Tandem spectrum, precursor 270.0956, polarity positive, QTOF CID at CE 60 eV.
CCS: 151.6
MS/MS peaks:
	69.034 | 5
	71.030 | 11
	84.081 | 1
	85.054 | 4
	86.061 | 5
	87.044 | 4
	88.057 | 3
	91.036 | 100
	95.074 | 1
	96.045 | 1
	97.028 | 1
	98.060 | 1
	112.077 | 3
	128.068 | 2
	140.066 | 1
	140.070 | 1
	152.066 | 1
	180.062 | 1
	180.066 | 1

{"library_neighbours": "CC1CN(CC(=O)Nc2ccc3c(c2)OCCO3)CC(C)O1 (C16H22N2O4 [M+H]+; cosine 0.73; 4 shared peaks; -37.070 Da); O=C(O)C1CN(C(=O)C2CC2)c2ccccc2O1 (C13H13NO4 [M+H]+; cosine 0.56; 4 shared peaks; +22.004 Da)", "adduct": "[M+H]+", "candidate_formulas": "C13H16FNO2S (-0.9 ppm), C8H17ClFN5S (+2.2 ppm), C10H14F3NO4 (+3.1 ppm); 20 CHNOPSFCl formulas within 10 ppm", "formula": "C10H14F3NO4", "rdbe": "3", "smiles": "O=C(O)C1CCC(C(=O)NCCCC(F)(F)F)O1", "name": "5-[(4,4,4-trifluorobutyl)carbamoyl]oxolane-2-carboxylic acid"}
